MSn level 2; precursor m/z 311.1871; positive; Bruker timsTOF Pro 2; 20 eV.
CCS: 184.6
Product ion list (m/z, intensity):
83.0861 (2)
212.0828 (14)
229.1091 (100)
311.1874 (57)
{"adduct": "[M+H]+", "neutral_mass": "310.1794", "precursor_ion": "C18H23N4O+", "fragments": "229.1091 C12H13N4O+; 212.0828 C12H10N3O+", "formula": "C18H22N4O", "rdbe": "10", "groups": "amide, benzene ring", "smiles": "CC1(C)CCC1NC(=O)c1nc(C2CC2)n(-c2ccccc2)n1"}
